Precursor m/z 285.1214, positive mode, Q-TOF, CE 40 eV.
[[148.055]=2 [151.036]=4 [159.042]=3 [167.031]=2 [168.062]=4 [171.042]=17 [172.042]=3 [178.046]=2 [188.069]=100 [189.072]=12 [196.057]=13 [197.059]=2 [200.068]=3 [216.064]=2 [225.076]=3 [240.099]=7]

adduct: [M+H]+
candidate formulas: C14H15F3N2O (+1.7 ppm), C17H14F2N2 (+5.7 ppm), C10H22FN2O2PS (+6.2 ppm); 31 CHNOPSFCl formulas within 10 ppm
formula: C14H15F3N2O
smiles: CC#CCNC(C)(C(N)=O)c1cccc(C(F)(F)F)c1
